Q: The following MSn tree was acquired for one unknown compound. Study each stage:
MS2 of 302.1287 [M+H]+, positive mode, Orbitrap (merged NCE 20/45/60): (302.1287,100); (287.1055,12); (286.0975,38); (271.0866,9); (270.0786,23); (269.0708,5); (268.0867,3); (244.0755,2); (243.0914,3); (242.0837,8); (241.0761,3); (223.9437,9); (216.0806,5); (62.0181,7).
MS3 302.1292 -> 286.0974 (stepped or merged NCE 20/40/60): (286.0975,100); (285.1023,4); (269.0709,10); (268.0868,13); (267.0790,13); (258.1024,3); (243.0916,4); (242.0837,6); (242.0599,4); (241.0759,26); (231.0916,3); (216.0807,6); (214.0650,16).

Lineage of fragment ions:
C19H16N3O+ -(CH4)-> C18H12N3O+
Question: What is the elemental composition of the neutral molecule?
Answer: C19H15N3O
Question: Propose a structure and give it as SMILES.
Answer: COc1nc(N)c(C#N)c(-c2ccccc2)c1-c1ccccc1
